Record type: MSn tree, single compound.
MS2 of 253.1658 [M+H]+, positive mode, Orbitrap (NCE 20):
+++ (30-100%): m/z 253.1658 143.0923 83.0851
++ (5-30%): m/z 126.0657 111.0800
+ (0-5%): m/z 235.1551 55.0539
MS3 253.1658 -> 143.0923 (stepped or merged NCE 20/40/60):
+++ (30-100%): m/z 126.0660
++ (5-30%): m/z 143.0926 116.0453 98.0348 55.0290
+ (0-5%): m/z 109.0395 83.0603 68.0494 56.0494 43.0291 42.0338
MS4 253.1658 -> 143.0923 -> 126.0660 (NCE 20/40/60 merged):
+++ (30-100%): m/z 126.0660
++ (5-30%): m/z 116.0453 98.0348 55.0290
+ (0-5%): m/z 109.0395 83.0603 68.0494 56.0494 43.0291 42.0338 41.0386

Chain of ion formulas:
C12H21N4O2+ -(C7H10O)-> C5H11N4O+ -(H3N)-> C5H8N3O+
Question: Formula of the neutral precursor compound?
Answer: C12H20N4O2
Question: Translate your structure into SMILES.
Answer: C(CCc1n[nH]c(=O)[nH]1)NC(=O)C1CCCCC1
